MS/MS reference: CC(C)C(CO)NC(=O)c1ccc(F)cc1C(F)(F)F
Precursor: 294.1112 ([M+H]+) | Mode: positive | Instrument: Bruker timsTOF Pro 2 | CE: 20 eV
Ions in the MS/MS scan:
-----
191.013 / 999
294.112 / 229
276.101 / 151
188.033 / 61
208.038 / 43
86.097 / 29
-----
CCS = 156.3
